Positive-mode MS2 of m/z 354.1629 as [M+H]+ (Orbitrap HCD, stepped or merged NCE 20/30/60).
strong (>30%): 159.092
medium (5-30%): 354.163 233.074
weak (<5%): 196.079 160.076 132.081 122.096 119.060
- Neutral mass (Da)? 353.1562
- What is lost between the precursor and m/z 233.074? C8H11N
- Proposed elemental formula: C20H23N3OS
- Note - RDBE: 11
- Does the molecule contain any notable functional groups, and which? amide; aniline nitrogen; thioether; benzene ring
- SMILES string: CCc1ccccc1NC(=O)CSC1=NC(C)(C)Nc2ccccc21
